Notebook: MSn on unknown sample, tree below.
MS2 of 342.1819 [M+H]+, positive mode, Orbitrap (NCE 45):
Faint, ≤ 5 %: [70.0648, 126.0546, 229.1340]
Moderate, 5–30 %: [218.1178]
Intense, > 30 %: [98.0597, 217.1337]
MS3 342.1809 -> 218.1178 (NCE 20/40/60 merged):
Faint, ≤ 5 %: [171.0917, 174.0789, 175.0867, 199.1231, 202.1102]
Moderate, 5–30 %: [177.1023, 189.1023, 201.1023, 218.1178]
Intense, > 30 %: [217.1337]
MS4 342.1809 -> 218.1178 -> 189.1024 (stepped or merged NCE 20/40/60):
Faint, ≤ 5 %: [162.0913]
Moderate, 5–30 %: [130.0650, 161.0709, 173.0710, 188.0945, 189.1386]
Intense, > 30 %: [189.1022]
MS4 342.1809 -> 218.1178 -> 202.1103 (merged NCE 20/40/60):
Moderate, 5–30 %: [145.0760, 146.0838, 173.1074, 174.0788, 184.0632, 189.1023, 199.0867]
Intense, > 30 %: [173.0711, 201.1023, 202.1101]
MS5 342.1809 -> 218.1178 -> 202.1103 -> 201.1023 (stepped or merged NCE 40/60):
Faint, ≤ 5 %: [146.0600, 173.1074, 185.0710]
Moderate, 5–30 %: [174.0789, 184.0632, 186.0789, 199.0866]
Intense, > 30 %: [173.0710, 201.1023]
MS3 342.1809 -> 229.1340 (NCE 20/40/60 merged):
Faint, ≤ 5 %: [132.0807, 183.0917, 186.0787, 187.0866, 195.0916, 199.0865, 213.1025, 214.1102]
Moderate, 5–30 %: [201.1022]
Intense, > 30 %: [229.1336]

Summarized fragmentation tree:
C19H24N3O3+ -(C5H7NO2)-> C14H17N2O+
1. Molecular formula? C19H23N3O3
2. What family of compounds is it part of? Amino acids, peptides, and analogues
3. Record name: Coluracetam
4. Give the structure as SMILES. Cc1oc2nc3c(c(NC(=O)CN4CCCC4=O)c2c1C)CCCC3
